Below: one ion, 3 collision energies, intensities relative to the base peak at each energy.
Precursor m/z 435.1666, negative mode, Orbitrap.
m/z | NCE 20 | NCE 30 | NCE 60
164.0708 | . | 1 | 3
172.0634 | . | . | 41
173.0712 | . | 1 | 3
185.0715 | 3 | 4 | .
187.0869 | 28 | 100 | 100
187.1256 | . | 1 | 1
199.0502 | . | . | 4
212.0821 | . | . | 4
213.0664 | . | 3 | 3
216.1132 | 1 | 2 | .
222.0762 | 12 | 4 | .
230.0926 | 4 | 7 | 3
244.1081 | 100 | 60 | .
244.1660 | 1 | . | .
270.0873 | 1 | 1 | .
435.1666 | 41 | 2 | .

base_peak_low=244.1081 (C13H14N3O2-); base_peak_high=187.0869 (C11H11N2O-)
{"adduct": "[M-H]-", "formula": "C23H24N4O5", "smiles": "c12ccccc1n(CC(=O)Nc1cccc(C(=O)OCC)c1)c(=O)c(CCC(=O)NC)n2", "name": "ETHYL 3-(2-{3-[2-(METHYLCARBAMOYL)ETHYL]-2-OXO-1,2-DIHYDROQUINOXALIN-1-YL}ACETAMIDO)BENZOATE"}
